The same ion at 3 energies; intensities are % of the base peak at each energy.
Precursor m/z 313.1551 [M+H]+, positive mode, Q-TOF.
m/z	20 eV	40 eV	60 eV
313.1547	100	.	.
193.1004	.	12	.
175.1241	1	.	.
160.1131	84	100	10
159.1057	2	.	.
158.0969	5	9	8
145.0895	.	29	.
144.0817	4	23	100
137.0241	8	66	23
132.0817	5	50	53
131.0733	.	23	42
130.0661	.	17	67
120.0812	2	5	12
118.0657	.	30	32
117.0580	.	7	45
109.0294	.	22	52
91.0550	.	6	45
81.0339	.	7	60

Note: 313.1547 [C18H21N2O3+] is the top peak at low CE, replaced by 144.0817 [C10H10N+] once the energy is high.
fragments: 160.1131 C11H14N+; 145.0895 C10H11N+; 144.0817 C10H10N+; 137.0241 C7H5O3+; 132.0817 C9H10N+; 131.0733 C9H9N+; 130.0661 C9H8N+; 120.0812 C8H10N+
formula: C18H20N2O3
smiles: CN1CCC(CNC(=O)c2cc(O)cc(O)c2)c2ccccc21
